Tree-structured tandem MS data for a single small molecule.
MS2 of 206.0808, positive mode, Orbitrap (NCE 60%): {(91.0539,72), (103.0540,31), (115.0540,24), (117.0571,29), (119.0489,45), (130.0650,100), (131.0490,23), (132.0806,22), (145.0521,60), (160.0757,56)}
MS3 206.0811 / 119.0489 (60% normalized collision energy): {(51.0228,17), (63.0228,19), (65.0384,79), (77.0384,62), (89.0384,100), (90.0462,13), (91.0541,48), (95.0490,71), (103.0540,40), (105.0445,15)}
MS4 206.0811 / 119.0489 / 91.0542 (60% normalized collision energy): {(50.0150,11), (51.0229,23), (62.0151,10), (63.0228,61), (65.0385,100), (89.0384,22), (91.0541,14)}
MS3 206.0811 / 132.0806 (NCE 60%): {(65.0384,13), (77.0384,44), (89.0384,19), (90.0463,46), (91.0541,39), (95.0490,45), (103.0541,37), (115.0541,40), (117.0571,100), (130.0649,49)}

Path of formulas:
C11H12NO3+, minus C3H5NO2 gives C8H7O+, minus CO gives C7H7+
C11H12NO3+, minus C2H2O3 gives C9H10N+
Q: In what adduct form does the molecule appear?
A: [M+H]+
Q: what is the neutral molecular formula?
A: C11H11NO3
Q: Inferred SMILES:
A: O=C(O)CN1CCc2ccccc2C1=O
